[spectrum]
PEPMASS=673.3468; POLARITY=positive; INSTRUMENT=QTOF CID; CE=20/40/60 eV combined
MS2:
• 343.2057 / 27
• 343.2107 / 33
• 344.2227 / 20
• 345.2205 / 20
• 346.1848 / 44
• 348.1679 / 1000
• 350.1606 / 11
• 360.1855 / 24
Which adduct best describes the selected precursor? [2M+Na]+. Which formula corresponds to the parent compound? C19H23N3O2. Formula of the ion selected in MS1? C38H46N6NaO4+. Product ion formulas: 348.1679 C19H23N3NaO2+. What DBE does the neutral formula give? 10.
